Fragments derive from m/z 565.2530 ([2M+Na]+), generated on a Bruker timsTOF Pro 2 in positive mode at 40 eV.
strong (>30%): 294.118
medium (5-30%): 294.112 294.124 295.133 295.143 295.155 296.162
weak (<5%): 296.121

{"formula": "C15H17N3O2"}
